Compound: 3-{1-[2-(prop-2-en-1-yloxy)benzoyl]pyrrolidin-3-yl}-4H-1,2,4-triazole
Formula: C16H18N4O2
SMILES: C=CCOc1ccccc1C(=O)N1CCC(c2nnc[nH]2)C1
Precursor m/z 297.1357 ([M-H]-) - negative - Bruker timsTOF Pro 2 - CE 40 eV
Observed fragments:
above 30% of base peak: 135.0675 [C6H7N4-]; 137.0832 [C6H9N4-]. 5-30%: 92.0268 [C4H2N3-]; 94.0413 [C4H4N3-]; 108.0566 [C5H6N3-]; 118.0294 [C7H4NO-]; 136.0398 [C7H6NO2-]. below 5%: 162.0552 [C9H8NO2-].
Ion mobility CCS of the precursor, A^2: 170.5
